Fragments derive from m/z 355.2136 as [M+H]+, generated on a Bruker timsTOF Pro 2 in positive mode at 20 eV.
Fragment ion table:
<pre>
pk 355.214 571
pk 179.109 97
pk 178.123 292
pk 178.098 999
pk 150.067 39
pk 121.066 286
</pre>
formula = C20H26N4O2
groups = methoxy; urea; benzene ring; pyrazole
smiles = COc1ccccc1CN(C(=O)Nc1cc(C2CCC2)nn1C)C1CC1
